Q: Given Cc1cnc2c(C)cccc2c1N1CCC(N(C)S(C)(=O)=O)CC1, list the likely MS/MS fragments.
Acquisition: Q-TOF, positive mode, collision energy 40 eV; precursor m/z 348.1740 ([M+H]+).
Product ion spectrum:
dominant, above 30% of base peak	348.1742; 212.1306; 211.1237
intermediate, 5-30%	268.1815; 254.1657; 240.1505; 199.1237; 197.1080; 196.1108; 185.1100; 184.1036; 183.0960; 171.1047; 157.0894
minor, below 5%	226.1349; 158.0971
Collision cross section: 184.4
